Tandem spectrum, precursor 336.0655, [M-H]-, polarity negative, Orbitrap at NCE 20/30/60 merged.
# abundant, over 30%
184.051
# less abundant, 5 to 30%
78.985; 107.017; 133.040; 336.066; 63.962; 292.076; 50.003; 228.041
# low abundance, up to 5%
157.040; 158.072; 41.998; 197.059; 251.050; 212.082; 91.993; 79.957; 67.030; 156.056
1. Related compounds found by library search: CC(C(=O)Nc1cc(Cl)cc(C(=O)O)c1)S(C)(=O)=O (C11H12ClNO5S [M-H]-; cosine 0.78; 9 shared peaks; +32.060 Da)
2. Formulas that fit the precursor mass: C12H17FNO7P (+0.3 ppm), C14H15N3O5S (-1.4 ppm), C11H17Cl2F4N3 (-2.3 ppm), C13H18F2NO3PS (+4.4 ppm); 45 CHNOPSFCl formulas within 5 ppm
3. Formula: C14H15N3O5S
4. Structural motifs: carboxylic acid; amide; sulfone; benzene ring; pyrazole
5. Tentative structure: CC(C(=O)Nc1cccc(-n2ccc(C(=O)O)n2)c1)S(C)(=O)=O
